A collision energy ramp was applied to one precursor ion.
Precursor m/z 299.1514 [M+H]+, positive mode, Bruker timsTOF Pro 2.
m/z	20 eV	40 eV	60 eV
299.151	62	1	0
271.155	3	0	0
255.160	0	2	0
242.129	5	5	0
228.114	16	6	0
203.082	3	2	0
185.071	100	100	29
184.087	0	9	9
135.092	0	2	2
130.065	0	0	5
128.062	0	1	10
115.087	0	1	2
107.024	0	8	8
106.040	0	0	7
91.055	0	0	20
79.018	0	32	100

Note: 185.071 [C11H9N2O+] is the top peak at low CE, replaced by 79.018 [C5H3O+] once the energy is high.
{"fragments": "228.114 C13H14N3O+; 185.071 C11H9N2O+; 91.055 C7H7+; 79.018 C5H3O+", "formula": "C16H18N4O2", "smiles": "CN1CCN(C(=O)c2cc(Cc3ccccc3)n[nH]2)CC1=O"}
